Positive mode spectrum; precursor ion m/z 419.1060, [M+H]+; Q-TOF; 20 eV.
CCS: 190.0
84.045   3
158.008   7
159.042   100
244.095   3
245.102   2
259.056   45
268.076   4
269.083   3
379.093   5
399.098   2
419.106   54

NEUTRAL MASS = 418.0974
CANDIDATE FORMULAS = C17H23ClF4O3S (-1.3 ppm), C13H27N2O7PS2 (-2.4 ppm), C18H18F4N2O3S (+3.1 ppm), C12H24ClN4O8P (-7.9 ppm); 259 CHNOPSFCl formulas within 10 ppm
FORMULA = C18H18F4N2O3S
FRAGMENTS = 379.093 C18H17F2N2O3S+; 268.076 C14H10F4N+; 159.042 C8H6F3+
SMILES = O=S(=O)(c1cc(NCc2ccccc2C(F)(F)F)ccc1F)N1CCOCC1
